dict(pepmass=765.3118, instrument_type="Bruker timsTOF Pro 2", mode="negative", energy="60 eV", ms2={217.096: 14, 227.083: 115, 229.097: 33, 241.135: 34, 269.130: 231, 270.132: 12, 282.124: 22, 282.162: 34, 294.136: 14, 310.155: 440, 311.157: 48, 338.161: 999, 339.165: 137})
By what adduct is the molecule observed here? [2M-H]-
Top-ranked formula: C19H21N5O4
Structural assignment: O=C(O)c1cn(C2CCCN(C(=O)c3ccc(N4CCCC4=O)cc3)C2)nn1
Give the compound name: 1-{1-[4-(2-oxopyrrolidin-1-yl)benzoyl]piperidin-3-yl}-1H-1,2,3-triazole-4-carboxylic acid
